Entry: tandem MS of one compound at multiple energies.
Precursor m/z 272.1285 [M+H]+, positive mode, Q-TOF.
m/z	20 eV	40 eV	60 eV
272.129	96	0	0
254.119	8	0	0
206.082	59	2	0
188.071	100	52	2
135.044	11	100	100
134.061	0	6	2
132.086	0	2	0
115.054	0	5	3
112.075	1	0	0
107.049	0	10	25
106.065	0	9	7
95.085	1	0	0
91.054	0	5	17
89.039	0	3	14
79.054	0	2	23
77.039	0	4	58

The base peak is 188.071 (C11H10NO2+) when the collision energy is low and 135.044 (C8H7O2+) when it is high.
What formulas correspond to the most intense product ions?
206.082 C11H12NO3+, 188.071 C11H10NO2+, 135.044 C8H7O2+, 107.049 C7H7O+, 91.054 C7H7+, 89.039 C7H5+, 79.054 C6H7+, 77.039 C6H5+
Elemental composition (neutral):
C16H17NO3
Structural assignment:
c1(CNC(=O)C2CC3C=CC2C3)cccc(C(=O)O)c1
Compound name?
3-[({bicyclo[2.2.1]hept-5-en-2-yl}formamido)methyl]benzoic acid
